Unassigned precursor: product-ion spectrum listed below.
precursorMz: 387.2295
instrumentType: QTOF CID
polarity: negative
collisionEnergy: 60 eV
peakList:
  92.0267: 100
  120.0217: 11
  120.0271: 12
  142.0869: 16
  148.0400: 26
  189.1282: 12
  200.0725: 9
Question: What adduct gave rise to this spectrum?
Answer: [M-H]-
Question: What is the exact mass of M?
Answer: 388.2362
Question: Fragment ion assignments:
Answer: 189.1282 C13H17O-, 148.0400 C8H6NO2-, 142.0869 C7H12NO2-, 120.0217 C7H4O2-, 92.0267 C6H4O-
Question: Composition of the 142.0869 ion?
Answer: C7H12NO2-
Question: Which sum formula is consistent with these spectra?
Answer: C22H32N2O4
Question: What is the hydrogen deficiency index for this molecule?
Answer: 8
Question: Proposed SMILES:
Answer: CN(CC(=O)O)C1CCN(C(=O)c2ccc(OCC3CCCCC3)cc2)CC1
